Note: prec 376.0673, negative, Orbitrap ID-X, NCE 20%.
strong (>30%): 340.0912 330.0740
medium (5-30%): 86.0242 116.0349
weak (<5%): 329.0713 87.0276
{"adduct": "[M+Cl]-", "formula": "C15H14F3N3O3", "precursor_ion": "C15H14ClF3N3O3-", "fragments": "340.0912 C15H13F3N3O3-", "smiles": "O=C(Nc1ccc(C(F)(F)F)nc1)c1coc(C2CCOCC2)n1"}
